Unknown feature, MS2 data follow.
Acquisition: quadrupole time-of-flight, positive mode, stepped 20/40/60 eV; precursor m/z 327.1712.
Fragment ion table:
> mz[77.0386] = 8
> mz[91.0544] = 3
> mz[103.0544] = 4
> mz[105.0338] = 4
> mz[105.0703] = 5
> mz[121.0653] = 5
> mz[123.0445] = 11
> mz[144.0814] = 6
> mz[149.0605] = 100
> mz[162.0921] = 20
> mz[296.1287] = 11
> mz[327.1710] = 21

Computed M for [M+H]+: 327.1712 - 1.0073 = 326.1639
Even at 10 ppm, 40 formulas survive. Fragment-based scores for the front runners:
C16H23FN2O4 -0.8 ppm, 94%
C19H22N2O3 +2.7 ppm, 100%
C14H23ClN6O +5.3 ppm, 94%
C13H23N6O2P +5.9 ppm, 100%
C12H19FN8O2 +7.4 ppm, 100%
Tied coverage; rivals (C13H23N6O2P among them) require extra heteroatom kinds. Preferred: C19H22N2O3, +2.7 ppm, RDBE 10.
Subformula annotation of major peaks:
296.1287 C18H18NO3+, loss of methylamine (CH5N)
162.0921 C10H12NO+, loss of C9H11NO2
149.0605 C9H9O2+, loss of C10H14N2O
144.0814 C10H10N+, loss of C9H13NO3
123.0445 C7H7O2+, loss of C12H16N2O
105.0703 C8H9+, loss of C11H14N2O3
77.0386 C6H5+, loss of C13H18N2O3; phenyl
These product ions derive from c1cc(CNC(=O)c2ccccc2CCNC)cc2c1OCCO2, molecular formula C19H22N2O3.
